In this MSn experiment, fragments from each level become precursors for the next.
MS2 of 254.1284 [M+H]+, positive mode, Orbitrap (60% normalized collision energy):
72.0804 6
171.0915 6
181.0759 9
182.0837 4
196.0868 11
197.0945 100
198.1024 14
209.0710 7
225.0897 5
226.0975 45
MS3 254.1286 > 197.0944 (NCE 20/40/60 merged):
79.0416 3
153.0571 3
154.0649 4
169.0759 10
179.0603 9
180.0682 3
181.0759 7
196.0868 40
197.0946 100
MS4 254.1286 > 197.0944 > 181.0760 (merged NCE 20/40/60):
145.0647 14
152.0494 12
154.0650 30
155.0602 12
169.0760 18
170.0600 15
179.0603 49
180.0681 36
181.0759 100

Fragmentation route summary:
C15H16N3O+ -(C3H5O)-> C12H11N3+ -(H2N)-> C12H9N2+
1. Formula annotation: C15H15N3O
2. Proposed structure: CCOc1ccc2nc3cc(N)ccc3c(N)c2c1
3. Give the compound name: Ethacridine
